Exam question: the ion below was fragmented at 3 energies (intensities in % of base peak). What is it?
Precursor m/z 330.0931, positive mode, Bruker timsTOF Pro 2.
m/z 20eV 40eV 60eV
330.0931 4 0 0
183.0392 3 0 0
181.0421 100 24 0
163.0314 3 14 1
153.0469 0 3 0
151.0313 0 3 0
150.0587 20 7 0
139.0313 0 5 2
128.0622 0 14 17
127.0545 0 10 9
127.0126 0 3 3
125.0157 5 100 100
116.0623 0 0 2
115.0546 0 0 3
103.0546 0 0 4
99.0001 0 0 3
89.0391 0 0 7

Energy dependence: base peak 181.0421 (C10H10ClO+) at low CE -> 125.0157 (C7H6Cl+) at high CE.
Adduct: [M+H]+
Fragments: 181.0421 C10H10ClO+; 163.0314 C10H8Cl+; 150.0587 C5H12NO2S+; 128.0622 C10H8+; 125.0157 C7H6Cl+
Formula: C15H20ClNO3S
Smiles: CC1C(NC(=O)CCCc2ccc(Cl)cc2)CCS1(=O)=O
Name: 4-(4-chlorophenyl)-N-[(2S,3S)-2-methyl-1,1-dioxo-1lambda6-thiolan-3-yl]butanamide
